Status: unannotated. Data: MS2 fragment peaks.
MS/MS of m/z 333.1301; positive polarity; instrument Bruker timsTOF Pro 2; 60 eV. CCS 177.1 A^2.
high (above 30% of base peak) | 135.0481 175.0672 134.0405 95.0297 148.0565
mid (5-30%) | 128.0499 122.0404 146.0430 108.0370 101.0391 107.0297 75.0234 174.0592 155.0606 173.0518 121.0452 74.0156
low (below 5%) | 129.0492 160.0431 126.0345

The [M+H]+ assignment implies a neutral mass of 333.1301 - 1.0073 = 332.1228 Da.
10 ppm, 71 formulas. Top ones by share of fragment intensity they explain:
C12H18F2N6OS -0.8 ppm, 98%
C15H17FN6S +2.6 ppm, 99%
C13H19F2N4O2P +4.4 ppm, 94%
C7H13F5N10 -5.0 ppm, 88%
Record: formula C15H17FN6S; mass accuracy +2.6 ppm; RDBE 10; chosen by fragment support.
Peak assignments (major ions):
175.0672 C10H8FN2+, loss of C5H10N4S
174.0592 C10H7FN2+, loss of C5H11N4S
173.0518 C10H6FN2+, loss of C5H12N4S
155.0606 C10H7N2+, loss of C5H11FN4S
128.0499 C9H6N+, loss of C6H12FN5S
95.0297 C6H4F+, loss of C9H14N6S
75.0234 C6H3+, loss of C9H15FN6S
Fragment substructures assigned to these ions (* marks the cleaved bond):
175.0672 *Cc1ccn(-c2cccc(F)c2)n1
174.0592 *Cc1ccn(-c2cccc(F)c2)n1
173.0518 *Cc1ccn(-c2cccc(F)c2)n1
155.0606 *Cc1ccn(-c2cccc(*)c2)n1
Annotation: CC(C)n1c(N)nnc1SCc1ccn(-c2cccc(F)c2)n1, C15H17FN6S
